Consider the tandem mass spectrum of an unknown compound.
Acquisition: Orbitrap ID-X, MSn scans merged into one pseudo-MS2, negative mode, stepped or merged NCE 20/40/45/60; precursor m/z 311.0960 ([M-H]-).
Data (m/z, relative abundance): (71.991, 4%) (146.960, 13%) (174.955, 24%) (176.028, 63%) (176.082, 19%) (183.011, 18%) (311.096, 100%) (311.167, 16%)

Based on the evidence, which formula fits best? C16H16N4OS. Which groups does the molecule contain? amide; pyridine; thiazole. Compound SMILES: Cc1ccc(C)n1CC(=O)Nc1nc(-c2ccccn2)cs1.
